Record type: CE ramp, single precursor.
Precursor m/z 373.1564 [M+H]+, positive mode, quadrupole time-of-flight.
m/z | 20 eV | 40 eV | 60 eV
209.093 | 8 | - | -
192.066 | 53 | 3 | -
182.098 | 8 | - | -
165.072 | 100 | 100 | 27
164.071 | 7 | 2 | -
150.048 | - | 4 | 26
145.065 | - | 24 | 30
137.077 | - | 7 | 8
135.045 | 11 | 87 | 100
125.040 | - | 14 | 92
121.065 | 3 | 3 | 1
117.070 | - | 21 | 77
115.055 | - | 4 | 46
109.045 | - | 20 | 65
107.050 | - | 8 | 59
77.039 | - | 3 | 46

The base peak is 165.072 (C10H10FO+) when the collision energy is low and 135.045 (C8H7O2+) when it is high.
Question: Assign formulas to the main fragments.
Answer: 165.072 C10H10FO+, 150.048 C9H7FO+, 145.065 C10H9O+, 135.045 C8H7O2+, 125.040 C7H6FO+, 117.070 C9H9+, 115.055 C9H7+, 109.045 C7H6F+
Question: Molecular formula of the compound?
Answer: C20H21FN2O4
Question: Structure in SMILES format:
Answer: COc1cccc(C(=O)NCC(=O)NC2CCCOc3c(F)cccc32)c1
